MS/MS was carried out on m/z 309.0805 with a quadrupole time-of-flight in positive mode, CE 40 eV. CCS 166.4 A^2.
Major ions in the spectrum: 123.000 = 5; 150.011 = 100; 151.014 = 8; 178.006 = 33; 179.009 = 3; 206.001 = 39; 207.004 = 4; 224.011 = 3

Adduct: [M+H]+. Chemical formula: C15H14ClFN2O2. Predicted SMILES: C1CCN(C(=O)c2coc(-c3ccccc3Cl)n2)CC1F.
